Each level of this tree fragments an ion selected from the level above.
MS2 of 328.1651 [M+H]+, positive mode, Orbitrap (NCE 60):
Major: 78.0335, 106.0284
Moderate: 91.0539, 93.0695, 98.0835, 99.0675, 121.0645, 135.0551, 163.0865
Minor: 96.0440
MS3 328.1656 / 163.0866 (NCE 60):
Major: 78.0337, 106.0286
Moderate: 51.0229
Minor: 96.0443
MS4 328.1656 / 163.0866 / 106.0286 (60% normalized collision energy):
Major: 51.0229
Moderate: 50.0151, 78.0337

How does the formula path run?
C18H22N3O3+, minus C9H11NO2 gives C9H11N2O+, minus C3H7N gives C6H4NO+
FORMULA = C18H21N3O3
SMILES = Cc1ccc(OCC(=O)NCCCNC(=O)c2cccnc2)cc1
